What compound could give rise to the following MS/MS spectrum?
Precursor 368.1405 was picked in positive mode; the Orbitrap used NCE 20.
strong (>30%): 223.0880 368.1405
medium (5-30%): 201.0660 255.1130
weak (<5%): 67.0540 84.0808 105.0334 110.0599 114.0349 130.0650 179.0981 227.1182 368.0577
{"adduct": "[M+H]+", "formula": "C20H18FN3O3", "rdbe": "13", "smiles": "O=C(c1cc(-c2ccccc2)on1)N1CCC(COc2ccc(F)cn2)C1"}
